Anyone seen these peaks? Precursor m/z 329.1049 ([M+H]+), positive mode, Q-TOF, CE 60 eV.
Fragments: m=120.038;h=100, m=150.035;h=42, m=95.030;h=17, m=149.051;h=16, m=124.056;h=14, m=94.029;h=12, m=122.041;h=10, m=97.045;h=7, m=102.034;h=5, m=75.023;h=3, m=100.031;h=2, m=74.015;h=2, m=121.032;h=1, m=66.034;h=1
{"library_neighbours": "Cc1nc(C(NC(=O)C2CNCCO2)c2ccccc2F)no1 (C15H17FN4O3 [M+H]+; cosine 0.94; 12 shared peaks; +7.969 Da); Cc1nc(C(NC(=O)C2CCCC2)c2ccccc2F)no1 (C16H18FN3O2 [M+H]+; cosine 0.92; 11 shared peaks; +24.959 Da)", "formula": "C16H13FN4O3", "smiles": "Cc1nc(C(NC(=O)c2ncccc2O)c2ccccc2F)no1"}
